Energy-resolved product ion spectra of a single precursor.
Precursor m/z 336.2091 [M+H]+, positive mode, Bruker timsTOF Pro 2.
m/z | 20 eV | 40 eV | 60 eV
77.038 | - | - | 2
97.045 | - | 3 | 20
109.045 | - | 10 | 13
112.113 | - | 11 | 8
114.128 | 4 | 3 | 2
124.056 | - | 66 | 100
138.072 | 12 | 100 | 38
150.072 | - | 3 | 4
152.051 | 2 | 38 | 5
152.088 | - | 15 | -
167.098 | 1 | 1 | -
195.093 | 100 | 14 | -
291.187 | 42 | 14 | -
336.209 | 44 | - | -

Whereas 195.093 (C10H12FN2O+) is the most intense fragment under gentle conditions, 124.056 (C7H7FN+) prevails under harsh ones.
Label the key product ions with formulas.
291.187 C17H24FN2O+, 195.093 C10H12FN2O+, 152.088 C9H11FN+, 152.051 C8H7FNO+, 138.072 C8H9FN+, 124.056 C7H7FN+, 112.113 C7H14N+, 109.045 C7H6F+
Based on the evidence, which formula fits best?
C18H26FN3O2
Molecular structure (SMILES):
CC1CCCC(C)N1C(=O)CN(C)C(C(N)=O)c1cccc(F)c1
